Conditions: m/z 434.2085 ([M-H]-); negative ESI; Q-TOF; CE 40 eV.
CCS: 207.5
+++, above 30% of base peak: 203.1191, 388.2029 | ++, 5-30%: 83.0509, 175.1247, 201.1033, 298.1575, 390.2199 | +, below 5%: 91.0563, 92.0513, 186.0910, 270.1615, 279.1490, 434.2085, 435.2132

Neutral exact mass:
435.2158
Write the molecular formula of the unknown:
C25H29N3O4
Major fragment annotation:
390.2199 C24H28N3O2-; 388.2029 C24H26N3O2-; 298.1575 C17H20N3O2-; 203.1191 C12H15N2O-; 201.1033 C12H13N2O-
What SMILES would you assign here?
O=C(O)C1CCCCN1C(=O)c1cccc(NC(=O)C2CCCN2Cc2ccccc2)c1
Compound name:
1-[3-(1-benzylpyrrolidine-2-amido)benzoyl]piperidine-2-carboxylic acid
